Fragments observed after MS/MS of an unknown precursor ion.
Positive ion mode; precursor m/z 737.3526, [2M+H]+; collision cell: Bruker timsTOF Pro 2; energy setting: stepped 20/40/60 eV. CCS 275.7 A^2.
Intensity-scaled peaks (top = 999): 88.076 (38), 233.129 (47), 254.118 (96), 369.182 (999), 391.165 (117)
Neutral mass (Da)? 368.1736. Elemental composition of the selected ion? C42H49N4O8+. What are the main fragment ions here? 369.182 C21H25N2O4+, 254.118 C16H16NO2+, 233.129 C13H17N2O2+, 88.076 C4H10NO+. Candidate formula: C21H24N2O4. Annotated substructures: amide; benzene ring; morpholine. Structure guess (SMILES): O=C(Cc1ccc(NC(=O)COc2cccc(C)c2)cc1)N1CCOCC1. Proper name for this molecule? 2-(3-methylphenoxy)-N-{4-[2-(morpholin-4-yl)-2-oxoethyl]phenyl}acetamide.
